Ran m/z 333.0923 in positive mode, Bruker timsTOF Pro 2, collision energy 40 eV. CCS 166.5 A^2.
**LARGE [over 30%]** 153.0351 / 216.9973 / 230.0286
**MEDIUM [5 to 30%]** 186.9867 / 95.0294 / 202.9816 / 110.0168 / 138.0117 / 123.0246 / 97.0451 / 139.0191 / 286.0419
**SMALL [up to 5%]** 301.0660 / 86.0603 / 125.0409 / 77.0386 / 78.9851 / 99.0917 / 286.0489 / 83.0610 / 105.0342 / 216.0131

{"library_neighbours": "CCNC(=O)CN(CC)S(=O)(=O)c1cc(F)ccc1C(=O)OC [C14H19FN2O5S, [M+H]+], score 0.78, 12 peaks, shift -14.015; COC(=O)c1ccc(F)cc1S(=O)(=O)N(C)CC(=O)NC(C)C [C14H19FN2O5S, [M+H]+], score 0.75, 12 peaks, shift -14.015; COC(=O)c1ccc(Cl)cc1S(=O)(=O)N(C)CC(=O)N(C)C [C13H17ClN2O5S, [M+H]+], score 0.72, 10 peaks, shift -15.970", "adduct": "[M+H]+", "formula": "C13H17FN2O5S", "precursor_ion": "C13H18FN2O5S+", "fragments": "230.0286 C9H9FNO3S+; 216.9973 C8H6FO4S+; 186.9867 C7H4FO3S+; 153.0351 C8H6FO2+; 95.0294 C6H4F+", "smiles": "COC(=O)c1ccc(F)cc1S(=O)(=O)N(C)CC(=O)N(C)C"}
